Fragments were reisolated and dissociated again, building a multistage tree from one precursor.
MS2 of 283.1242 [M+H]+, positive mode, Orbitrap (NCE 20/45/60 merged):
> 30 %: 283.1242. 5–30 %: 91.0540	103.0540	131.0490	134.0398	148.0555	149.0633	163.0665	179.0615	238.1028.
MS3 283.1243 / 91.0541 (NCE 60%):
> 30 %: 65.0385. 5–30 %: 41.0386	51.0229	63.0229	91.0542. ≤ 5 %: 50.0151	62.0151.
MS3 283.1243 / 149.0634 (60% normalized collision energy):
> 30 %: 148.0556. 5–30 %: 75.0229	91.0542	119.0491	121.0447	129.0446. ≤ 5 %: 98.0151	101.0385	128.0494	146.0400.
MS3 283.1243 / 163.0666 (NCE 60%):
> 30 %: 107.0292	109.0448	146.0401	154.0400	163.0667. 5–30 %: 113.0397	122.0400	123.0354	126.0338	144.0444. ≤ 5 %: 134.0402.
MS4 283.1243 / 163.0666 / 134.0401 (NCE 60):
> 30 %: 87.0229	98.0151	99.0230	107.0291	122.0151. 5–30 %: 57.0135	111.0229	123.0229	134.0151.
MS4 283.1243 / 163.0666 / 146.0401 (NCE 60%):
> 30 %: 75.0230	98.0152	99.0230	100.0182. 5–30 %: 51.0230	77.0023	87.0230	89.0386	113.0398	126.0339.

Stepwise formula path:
C17H16FN2O+, minus C10H9FN2O gives C7H7+
C17H16FN2O+, minus C8H8NO gives C9H8FN+
C17H16FN2O+, minus C8H8O gives C9H8FN2+, minus CH3N gives C8H5FN+
C17H16FN2O+, minus C8H8O gives C9H8FN2+, minus H3N gives C9H5FN+
Molecular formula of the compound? C17H15FN2O
Please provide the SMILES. CC1=NC(Cc2ccccc2)C(=O)Nc2ccc(F)cc21
